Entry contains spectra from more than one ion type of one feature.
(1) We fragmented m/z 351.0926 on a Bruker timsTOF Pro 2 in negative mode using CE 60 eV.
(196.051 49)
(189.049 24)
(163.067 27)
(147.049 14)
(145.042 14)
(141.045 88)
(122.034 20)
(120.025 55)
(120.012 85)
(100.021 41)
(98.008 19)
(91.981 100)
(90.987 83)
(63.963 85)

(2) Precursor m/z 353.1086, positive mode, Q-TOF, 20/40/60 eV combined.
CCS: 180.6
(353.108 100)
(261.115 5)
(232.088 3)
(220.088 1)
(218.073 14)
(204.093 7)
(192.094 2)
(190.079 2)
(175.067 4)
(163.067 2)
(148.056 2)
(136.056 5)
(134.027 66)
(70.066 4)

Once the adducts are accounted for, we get 352.0999 from 351.0926 as [M-H]-; 352.1013 from 353.1086 as [M+H]+.
1. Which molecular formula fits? C15H17FN4O3S
2. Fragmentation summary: from the [M+H]+ precursor, 261.115 C13H14FN4O+, 218.073 C11H9FN3O+, 204.093 C11H11FN3+, 175.067 C10H8FN2+, 134.027 C4H8NO2S+
3. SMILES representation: Cc1c(NC(=O)CN2CCCS2(=O)=O)cnn1-c1ccccc1F
